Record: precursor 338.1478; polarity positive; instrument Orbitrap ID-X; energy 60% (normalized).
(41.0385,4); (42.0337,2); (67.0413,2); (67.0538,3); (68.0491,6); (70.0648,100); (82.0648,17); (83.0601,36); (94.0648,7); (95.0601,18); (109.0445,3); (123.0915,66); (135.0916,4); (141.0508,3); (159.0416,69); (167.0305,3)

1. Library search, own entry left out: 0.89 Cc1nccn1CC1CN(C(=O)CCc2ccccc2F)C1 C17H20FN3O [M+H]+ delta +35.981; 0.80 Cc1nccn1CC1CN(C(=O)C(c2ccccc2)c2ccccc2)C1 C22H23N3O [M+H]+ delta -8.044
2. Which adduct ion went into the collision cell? [M+H]+
3. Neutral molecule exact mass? 337.1402
4. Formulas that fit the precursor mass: C17H18F3N3O (+1.0 ppm), C19H22ClF2N (-1.1 ppm), C14H19F4N3O2 (-2.4 ppm), C7H19F4N9S (-4.5 ppm), C13H25FN3O2PS (+4.8 ppm); 24 CHNOPSFCl formulas within 5 ppm
5. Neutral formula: C17H18F3N3O
6. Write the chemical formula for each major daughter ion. 159.0416 C8H6F3+, 123.0915 C7H11N2+, 70.0648 C4H8N+
7. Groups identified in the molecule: amide, benzene ring, imidazole, trifluoromethyl
8. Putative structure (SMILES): Cc1nccn1CC1CN(C(=O)Cc2cccc(C(F)(F)F)c2)C1
